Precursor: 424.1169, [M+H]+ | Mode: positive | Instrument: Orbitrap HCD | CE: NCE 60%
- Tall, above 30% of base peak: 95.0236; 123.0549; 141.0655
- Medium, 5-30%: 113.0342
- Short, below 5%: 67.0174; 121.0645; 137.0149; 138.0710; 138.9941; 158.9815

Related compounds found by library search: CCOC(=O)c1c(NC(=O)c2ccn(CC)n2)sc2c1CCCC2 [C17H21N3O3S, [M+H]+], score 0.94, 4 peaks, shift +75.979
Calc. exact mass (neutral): 423.1098
Elemental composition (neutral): C21H18ClN5O3
Exercise: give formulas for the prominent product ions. 123.0549 C6H7N2O+, 95.0236 C4H3N2O+
Best-matching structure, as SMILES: CCn1ccc(C(=O)Nc2ccc(OCc3nnc(-c4ccc(Cl)cc4)o3)cc2)n1
So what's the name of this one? N-(4-{[5-(4-CHLOROPHENYL)-1,3,4-OXADIAZOL-2-YL]METHOXY}PHENYL)-1-ETHYL-1H-PYRAZOLE-3-CARBOXAMIDE
